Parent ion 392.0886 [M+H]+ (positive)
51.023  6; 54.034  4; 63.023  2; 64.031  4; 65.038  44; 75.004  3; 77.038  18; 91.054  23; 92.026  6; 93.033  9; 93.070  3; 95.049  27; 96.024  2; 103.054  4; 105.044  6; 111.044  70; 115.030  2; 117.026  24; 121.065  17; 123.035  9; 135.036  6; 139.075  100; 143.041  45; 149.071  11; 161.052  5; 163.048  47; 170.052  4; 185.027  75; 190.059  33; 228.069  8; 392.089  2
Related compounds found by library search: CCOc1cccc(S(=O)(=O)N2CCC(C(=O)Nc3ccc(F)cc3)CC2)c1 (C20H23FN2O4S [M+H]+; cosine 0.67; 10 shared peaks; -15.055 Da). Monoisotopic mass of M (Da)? 391.0814. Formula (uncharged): C15H16F3N3O4S. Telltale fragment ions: 77.038 = phenyl. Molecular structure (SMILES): CCOc1cccc(S(=O)(=O)NC(=O)C(C)n2ccc(C(F)(F)F)n2)c1. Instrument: Orbitrap ID-X, MSn scans merged into one pseudo-MS2. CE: NCE 15/20/40/60 merged.
